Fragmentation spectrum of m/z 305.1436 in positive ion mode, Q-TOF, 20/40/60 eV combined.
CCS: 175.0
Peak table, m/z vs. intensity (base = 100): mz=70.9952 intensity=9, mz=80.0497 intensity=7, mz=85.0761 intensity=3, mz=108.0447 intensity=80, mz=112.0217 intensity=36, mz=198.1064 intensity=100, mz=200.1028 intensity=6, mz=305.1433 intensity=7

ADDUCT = [M+H]+
NEUTRAL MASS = 304.1358
PRECURSOR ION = C15H21N4OS+
FRAGMENTS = 198.1064 C9H16N3S+; 112.0217 C5H6NS+; 108.0447 C6H6NO+
FORMULA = C15H20N4OS
RDBE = 8
GROUPS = amide, tertiary amine, piperazine, thiazole
SMILES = Cc1nc(CN2CCN(C(=O)c3c[nH]cc3C)CC2)cs1
